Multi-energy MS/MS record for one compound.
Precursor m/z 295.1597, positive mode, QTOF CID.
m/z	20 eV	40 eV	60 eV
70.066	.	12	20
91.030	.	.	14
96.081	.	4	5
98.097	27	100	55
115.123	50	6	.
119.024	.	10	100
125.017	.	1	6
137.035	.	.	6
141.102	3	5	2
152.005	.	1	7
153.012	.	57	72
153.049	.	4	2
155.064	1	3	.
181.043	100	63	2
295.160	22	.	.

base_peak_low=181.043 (C8H9N2OS+); base_peak_high=119.024 (C6H3N2O+)
How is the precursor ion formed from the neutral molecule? [M+H]+. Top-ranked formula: C14H22N4OS. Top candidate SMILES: CCSc1ccc(NC(=O)NC2CCN(C)CC2)cn1.
